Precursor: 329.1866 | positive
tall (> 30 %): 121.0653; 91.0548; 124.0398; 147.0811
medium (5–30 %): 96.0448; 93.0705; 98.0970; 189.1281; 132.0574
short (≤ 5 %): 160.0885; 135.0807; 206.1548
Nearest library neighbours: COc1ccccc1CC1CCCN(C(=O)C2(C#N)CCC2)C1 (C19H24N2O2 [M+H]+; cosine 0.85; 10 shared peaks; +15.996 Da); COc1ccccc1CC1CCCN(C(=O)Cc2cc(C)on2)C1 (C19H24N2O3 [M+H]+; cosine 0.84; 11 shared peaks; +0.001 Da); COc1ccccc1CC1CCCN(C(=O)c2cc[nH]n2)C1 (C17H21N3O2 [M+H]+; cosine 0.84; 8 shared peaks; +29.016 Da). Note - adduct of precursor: [M+H]+. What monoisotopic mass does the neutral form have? 328.1787. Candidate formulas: C14H27F3N2OS (-0.9 ppm), C19H24N2O3 (+1.9 ppm), C18H29ClO3 (-3.7 ppm), C13H29ClN2O5 (+8.6 ppm); 37 CHNOPSFCl formulas within 10 ppm. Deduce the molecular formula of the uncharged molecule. C19H24N2O3. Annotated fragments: 147.0811 C10H11O+, 124.0398 C6H6NO2+, 121.0653 C8H9O+, 96.0448 C5H6NO+, 91.0548 C7H7+. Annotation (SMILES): N1(C(=O)Cc2cc(C)on2)CC(C)CCC1c1ccccc1OC. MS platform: Bruker timsTOF Pro 2. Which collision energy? 40 eV. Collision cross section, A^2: 176.6.
